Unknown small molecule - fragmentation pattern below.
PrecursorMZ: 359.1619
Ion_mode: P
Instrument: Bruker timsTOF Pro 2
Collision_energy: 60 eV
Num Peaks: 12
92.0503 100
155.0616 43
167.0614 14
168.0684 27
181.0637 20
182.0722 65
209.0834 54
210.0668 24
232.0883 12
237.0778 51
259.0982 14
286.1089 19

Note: [M+H]+ assumed; M = 359.1619 - 1.0073 = 358.1546 Da.
Mass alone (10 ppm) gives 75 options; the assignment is C20H18N6O, error +1.2 ppm, RDBE 15.
With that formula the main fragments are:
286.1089 C17H12N5+, loss of C3H7NO
237.0778 C13H9N4O+, loss of C7H10N2
209.0834 C12H9N4+, loss of C8H10N2O
92.0503 C6H6N+, loss of C14H13N5O
Substructures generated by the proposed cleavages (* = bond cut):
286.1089 *c1cc(-c2cccnc2)nc2c1cnn2Cc1cccnc1
92.0503 *Cc1cccnc1
Answer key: N,N-dimethyl-6-(pyridin-3-yl)-1-[(pyridin-3-yl)methyl]-1H-pyrazolo[3,4-b]pyridine-4-carboxamide (C20H18N6O); SMILES CN(C)C(=O)c1cc(-c2cccnc2)nc2c1cnn2Cc1cccnc1
